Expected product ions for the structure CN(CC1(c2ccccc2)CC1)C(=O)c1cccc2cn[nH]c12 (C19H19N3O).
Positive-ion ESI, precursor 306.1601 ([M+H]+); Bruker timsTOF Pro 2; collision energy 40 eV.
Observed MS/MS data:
90.0343 : 4 = C6H4N+; 91.0546 : 16 = C7H7+; 103.0548 : 16 = C8H7+; 116.0627 : 3 = C9H8+; 117.0456 : 14 = C7H5N2+; 129.0708 : 3 = C10H9+; 131.0863 : 14 = C10H11+; 145.0404 : 100 = C8H5N2O+
